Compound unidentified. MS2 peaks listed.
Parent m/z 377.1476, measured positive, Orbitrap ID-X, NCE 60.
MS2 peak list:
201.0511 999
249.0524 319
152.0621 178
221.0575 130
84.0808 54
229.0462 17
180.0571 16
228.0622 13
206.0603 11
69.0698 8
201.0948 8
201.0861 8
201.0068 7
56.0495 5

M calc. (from [M+H]+): 377.1476 - 1.0073 = 376.1403 Da
Of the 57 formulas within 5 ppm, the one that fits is C20H19F3N2O2 (+1.2 ppm, RDBE 11).
Main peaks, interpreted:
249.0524 C14H8F3O+, loss of C6H12N2O
221.0575 C13H8F3+, loss of C7H12N2O2
201.0511 C13H7F2+, loss of C7H13FN2O2
152.0621 C12H8+, loss of C8H12F3N2O2
84.0808 C5H10N+, loss of C15H10F3NO2
Proposed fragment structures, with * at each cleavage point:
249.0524 *C(=O)c1ccccc1-c1ccc(C(F)(F)F)cc1
221.0575 *c1ccccc1-c1ccc(C(F)(F)F)cc1
152.0621 *c1ccc(-c2ccccc2*)cc1
These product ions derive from O=C(NC1CCCCNC1=O)c1ccccc1-c1ccc(C(F)(F)F)cc1, molecular formula C20H19F3N2O2.
